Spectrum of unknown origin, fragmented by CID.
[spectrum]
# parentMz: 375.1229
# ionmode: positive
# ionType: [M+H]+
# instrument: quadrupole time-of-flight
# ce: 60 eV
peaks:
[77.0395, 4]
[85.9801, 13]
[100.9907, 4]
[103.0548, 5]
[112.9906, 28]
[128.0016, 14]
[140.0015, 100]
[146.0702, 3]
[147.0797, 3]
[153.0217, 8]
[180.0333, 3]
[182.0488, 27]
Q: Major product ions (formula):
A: 182.0488 C8H9ClN3+; 153.0217 C7H6ClN2+; 140.0015 C5H3ClN3+; 128.0016 C4H3ClN3+; 112.9906 C4H2ClN2+; 103.0548 C8H7+; 77.0395 C6H5+
Q: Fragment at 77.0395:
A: C6H5+
Q: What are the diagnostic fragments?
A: 77.0395 = phenyl
Q: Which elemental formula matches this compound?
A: C18H19ClN4O3
Q: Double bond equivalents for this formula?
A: 11
Q: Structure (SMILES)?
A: CC(C(=O)O)c1cccc(NC(=O)c2nc(N3CCCC3)ncc2Cl)c1
